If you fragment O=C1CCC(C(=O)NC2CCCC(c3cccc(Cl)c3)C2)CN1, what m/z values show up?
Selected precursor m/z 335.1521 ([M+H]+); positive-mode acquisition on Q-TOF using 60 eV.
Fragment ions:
strong (>30%): 125.016 [C7H6Cl+]
medium (5-30%): 116.064 [C9H8+] 115.053 [C9H7+] 99.001 98.058 [C5H8NO+] 89.039 [C7H5+]
weak (<5%): 151.030 [C9H8Cl+] 90.047 [C7H6+] 86.060 [C4H8NO+]
